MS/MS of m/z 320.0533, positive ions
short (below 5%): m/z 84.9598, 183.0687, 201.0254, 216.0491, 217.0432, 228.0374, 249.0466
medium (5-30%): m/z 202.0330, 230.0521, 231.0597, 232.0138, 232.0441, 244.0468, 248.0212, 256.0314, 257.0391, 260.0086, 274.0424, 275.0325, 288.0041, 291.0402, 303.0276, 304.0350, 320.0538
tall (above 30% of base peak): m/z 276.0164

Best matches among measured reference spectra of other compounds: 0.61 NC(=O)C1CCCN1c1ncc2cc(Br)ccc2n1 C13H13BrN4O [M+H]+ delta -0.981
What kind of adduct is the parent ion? [M+H]+
Which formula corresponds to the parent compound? C14H13N3O2S2
Write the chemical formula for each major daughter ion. 304.0350 C14H12N2O2S2+; 303.0276 C14H11N2O2S2+; 288.0041 C13H8N2O2S2+; 275.0325 C13H11N2OS2+; 260.0086 C12H8N2OS2+; 256.0314 C13H8N2O2S+; 231.0597 C12H11N2OS+; 230.0521 C12H10N2OS+
Candidate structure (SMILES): COc1cccc(-c2cc3nc(SC)n(N)c(=O)c3s2)c1
MS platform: Orbitrap ID-X
Which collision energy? NCE 45
